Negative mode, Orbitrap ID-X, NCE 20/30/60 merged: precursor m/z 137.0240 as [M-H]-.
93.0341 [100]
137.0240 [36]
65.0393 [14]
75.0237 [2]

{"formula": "C7H6O3", "precursor_ion": "C7H5O3-", "neutral_losses": "CO2 (carbon dioxide) to 93.0341", "rdbe": "5", "np_class": "Shikimates and Phenylpropanoids > Phenolic acids (C6-C1) > Simple phenolic acids", "groups": "carboxylic acid; phenol; benzene ring", "smiles": "O=C(O)c1ccccc1O", "name": "salicylic acid"}
